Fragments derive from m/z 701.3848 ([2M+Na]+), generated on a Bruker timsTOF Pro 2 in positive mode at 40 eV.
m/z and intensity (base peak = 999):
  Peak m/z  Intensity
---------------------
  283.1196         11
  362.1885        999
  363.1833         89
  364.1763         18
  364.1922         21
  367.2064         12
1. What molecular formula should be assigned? C17H29N3O2S
